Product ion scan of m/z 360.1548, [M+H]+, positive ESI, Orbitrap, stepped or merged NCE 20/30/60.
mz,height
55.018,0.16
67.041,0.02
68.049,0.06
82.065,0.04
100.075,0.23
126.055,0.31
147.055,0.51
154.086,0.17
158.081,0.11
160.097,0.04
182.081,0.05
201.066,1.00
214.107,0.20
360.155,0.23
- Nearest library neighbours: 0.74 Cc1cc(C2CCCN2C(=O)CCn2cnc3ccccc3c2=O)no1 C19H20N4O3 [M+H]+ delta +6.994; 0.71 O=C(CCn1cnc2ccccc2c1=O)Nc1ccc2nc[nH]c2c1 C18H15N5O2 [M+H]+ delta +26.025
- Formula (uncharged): C18H21N3O5
- Give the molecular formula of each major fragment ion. 214.107 C10H16NO4+, 201.066 C11H9N2O2+, 158.081 C7H12NO3+, 154.086 C8H12NO2+, 147.055 C8H7N2O+, 126.055 C6H8NO2+, 100.075 C5H10NO+, 55.018 C3H3O+
- Functional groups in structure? ester, amide, methoxy, benzene ring, pyrrolidine, pyrimidine
- Give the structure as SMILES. COC(=O)C1CC(OC)CN1C(=O)CCn1cnc2ccccc2c1=O
